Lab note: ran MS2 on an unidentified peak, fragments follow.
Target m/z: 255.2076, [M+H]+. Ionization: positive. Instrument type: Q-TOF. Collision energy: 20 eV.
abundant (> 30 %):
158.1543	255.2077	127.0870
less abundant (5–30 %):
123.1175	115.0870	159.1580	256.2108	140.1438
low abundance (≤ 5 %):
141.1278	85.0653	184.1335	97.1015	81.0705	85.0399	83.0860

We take [M+H]+, so the intact neutral weighs 255.2076 - 1.0073 = 254.2003 Da.
Candidates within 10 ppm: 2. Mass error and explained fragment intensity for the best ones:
C14H26N2O2 +3.5 ppm, 93%
C7H23FN8O +9.6 ppm, 0%
The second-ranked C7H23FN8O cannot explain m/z 123.1175, whereas C14H26N2O2 assigns it as C9H15+.
Assigned: C14H26N2O2; ppm error +3.5; rings + double bonds 3.
Here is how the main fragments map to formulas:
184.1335 C10H18NO2+, loss of C4H9N
158.1543 C9H20NO+, loss of C5H7NO
141.1278 C9H17O+, loss of C5H10N2O
140.1438 C9H18N+, loss of C5H9NO2
127.0870 C6H11N2O+, loss of C8H16O
123.1175 C9H15+, loss of C5H12N2O2
115.0870 C5H11N2O+, loss of C9H16O
85.0653 C5H9O+, loss of C9H18N2O
Correct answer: CC(C)(C)C1OCCC1CNC(=O)NCC1CC1 with formula C14H26N2O2
